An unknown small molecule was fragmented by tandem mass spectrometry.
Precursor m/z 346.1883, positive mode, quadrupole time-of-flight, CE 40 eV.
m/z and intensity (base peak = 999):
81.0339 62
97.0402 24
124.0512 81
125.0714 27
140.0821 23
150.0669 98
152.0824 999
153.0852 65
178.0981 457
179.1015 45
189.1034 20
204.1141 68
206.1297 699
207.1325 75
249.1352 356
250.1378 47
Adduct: [M+H]+
Formula: C17H23N5O3
Groups: aniline nitrogen, urea, piperidine, furan
Smiles: CCn1ccnc(N2CCC(NC(=O)NCc3ccoc3)CC2)c1=O
